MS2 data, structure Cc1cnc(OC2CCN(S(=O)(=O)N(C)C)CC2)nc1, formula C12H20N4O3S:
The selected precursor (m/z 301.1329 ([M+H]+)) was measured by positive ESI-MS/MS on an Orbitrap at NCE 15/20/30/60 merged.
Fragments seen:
strong (>30%): 191.0849 [C7H15N2O2S+] 137.0376 [C3H9N2O2S+] 108.0110 [C2H6NO2S+] 205.0608 111.0549 [C5H7N2O+]
medium (5-30%): 44.0493 [C2H6N+] 301.1306 180.0290 55.0540 [C4H7+] 161.0343 82.0648 [C5H8N+] 97.0756 [C5H9N2+] 84.0804 [C5H10N+] 189.0690 [C7H13N2O2S+]
weak (<5%): 45.0334 [C2H5O+] 95.0124
